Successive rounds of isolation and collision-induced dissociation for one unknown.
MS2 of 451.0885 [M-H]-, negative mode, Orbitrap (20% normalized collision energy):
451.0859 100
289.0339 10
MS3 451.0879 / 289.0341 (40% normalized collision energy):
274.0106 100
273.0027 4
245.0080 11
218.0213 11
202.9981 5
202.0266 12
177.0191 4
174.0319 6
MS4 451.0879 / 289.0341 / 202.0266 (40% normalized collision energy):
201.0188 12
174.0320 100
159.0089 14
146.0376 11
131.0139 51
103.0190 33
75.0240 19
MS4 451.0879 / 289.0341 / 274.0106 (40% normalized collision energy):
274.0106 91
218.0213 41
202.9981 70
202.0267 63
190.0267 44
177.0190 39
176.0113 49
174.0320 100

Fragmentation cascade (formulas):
C20H19O12-, minus C6H10O5 gives C14H9O7-, minus CH3 gives C13H6O7-
Elemental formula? C20H20O12
Write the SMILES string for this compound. COc1c(OC2OC(CO)C(O)C(O)C2O)cc(O)c2c(=O)c3c(O)ccc(O)c3oc12
